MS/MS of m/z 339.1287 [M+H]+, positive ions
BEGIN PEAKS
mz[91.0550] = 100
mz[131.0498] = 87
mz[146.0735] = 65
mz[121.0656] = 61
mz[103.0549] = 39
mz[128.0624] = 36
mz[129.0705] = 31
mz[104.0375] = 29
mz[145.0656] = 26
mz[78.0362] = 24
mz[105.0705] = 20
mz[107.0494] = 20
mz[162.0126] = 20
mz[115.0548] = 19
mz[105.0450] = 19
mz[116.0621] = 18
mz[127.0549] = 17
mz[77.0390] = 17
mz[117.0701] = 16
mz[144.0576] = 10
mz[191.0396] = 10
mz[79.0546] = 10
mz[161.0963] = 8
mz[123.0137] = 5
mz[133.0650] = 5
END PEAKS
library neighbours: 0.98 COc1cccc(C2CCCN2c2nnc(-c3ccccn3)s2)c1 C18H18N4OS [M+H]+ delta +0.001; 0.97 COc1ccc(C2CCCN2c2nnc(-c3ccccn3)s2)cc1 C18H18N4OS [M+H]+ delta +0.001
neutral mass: 338.1201
candidate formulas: C18H18N4OS (+3.8 ppm), C16H28Cl2OS (-7.0 ppm), C11H21F3O8 (+7.6 ppm), C19H19N2O2P (+8.9 ppm); 69 CHNOPSFCl formulas within 10 ppm
formula: C18H18N4OS
precursor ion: C18H19N4OS+
fragments: 145.0656 C10H9O+; 131.0498 C9H7O+; 129.0705 C10H9+; 128.0624 C10H8+; 121.0656 C8H9O+; 105.0705 C8H9+; 103.0549 C8H7+; 91.0550 C7H7+
diagnostic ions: 91.0550 = benzyl/tropylium
rdbe: 12
smiles: COc1ccccc1C1CCCN1c1nnc(-c2ccccn2)s1
instrument: Bruker timsTOF Pro 2
collision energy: 60 eV
ccs: 177.0
